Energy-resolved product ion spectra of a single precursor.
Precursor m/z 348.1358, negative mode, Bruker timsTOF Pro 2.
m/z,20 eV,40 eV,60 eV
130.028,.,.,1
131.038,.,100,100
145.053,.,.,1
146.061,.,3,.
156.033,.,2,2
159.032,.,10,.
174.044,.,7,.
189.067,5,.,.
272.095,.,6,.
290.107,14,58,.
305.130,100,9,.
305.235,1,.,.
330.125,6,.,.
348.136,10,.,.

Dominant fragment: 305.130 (C19H17N2O2-) at low energy, 131.038 (C8H5NO-) at high energy.
Question: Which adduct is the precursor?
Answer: [M-H]-
Question: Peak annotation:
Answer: 305.130 C19H17N2O2-; 290.107 C18H14N2O2-; 159.032 C9H5NO2-; 131.038 C8H5NO-
Question: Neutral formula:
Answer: C20H19N3O3
Question: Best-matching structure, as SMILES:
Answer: COc1ccc2cc(C(=O)N3CCc4ccccc4C3C(N)=O)[nH]c2c1
Question: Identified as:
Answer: 2-(6-methoxy-1H-indole-2-carbonyl)-1,2,3,4-tetrahydroisoquinoline-1-carboxamide
